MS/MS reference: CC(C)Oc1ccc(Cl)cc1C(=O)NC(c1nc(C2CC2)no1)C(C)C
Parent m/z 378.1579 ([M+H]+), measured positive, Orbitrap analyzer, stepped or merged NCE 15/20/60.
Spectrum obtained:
154.9894 999 C7H4ClO2+
197.0363 483 C10H10ClO2+
72.0806 373 C4H10N+
336.1108 367 C16H19ClN3O3+
182.1287 280 C9H16N3O+
98.9994 104 C5H4Cl+
378.1572 86 C19H25ClN3O3+
43.0178 76 C2H3O+
55.0540 74 C4H7+
145.0051 55
165.1022 54 C9H13N2O+
226.0630 52 C11H13ClNO2+
179.0259 48 C10H8ClO+
126.9944 44 C6H4ClO+
127.1228 25
68.0493 24 C4H6N+
